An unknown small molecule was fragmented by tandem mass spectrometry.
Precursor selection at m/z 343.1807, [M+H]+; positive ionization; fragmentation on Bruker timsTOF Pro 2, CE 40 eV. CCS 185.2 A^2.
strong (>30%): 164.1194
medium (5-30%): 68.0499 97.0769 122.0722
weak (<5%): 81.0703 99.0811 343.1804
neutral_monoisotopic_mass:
342.1726
Annotated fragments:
164.1194 C9H14N3+; 122.0722 C6H8N3+; 68.0499 C4H6N+
Assign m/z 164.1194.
C9H14N3+
Which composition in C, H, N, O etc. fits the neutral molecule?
C15H26N4O3S
Functional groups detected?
sulfonamide
Any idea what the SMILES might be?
O=S(=O)(CC1CCOCC1)NC1CCCn2nc(C(C)C)nc21
Molecule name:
1-(oxan-4-yl)-N-[2-(propan-2-yl)-5H,6H,7H,8H-[1,2,4]triazolo[1,5-a]pyridin-8-yl]methanesulfonamide
